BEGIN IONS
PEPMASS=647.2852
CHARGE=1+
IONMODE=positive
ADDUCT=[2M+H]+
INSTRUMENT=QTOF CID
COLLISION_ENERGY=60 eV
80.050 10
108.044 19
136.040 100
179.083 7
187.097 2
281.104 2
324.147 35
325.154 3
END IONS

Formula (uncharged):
C17H17N5O2
MS2 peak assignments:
324.147 C17H18N5O2+; 179.083 C9H11N2O2+; 136.040 C7H6NO2+; 108.044 C6H6NO+; 80.050 C5H6N+
Substructures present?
amide; nitrile; pyridine; piperazine
In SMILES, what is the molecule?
C1CN(c2cc(C#N)ccn2)CCN1C(=O)c1ccn(C)c(=O)c1
